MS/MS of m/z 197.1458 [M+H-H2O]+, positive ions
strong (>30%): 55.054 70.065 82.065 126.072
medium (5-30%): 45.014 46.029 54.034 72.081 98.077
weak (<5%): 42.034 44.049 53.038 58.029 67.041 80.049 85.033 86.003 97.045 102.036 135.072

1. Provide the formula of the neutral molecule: C9H19BN2O3
2. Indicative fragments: 72.081 = valine immonium; 70.065 = pyrrolinium (proline/pyrrolidine immonium)
3. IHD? 2
4. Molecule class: Organic acids and derivatives > Carboxylic acids and derivatives > Amino acids, peptides, and analogues
5. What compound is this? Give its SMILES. CC(C)C(N)C(=O)N1CCCC1B(O)O
6. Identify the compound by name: Talabostat
7. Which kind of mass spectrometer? Orbitrap ID-X
8. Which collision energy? NCE 60%
